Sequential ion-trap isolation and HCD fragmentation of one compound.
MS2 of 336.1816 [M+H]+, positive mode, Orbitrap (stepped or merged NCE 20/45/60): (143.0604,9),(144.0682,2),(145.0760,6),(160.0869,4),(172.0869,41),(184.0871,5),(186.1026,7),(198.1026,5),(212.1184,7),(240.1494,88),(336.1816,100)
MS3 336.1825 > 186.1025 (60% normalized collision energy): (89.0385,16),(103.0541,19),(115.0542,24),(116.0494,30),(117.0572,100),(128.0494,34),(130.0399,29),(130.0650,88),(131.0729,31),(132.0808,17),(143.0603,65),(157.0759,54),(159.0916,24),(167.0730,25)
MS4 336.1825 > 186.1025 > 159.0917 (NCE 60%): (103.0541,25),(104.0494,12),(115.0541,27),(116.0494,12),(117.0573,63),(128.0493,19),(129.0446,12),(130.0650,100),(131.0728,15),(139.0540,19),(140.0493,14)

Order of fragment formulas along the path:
C19H22N5O+ -(C8H10N2O)-> C11H12N3+ -(CHN)-> C10H11N2+
Formula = C19H21N5O
Smiles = Cc1nnc(N2CCC(COc3cnccn3)CC2)c2ccccc12
Name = 1-methyl-4-{4-[(pyrazin-2-yloxy)methyl]piperidin-1-yl}phthalazine
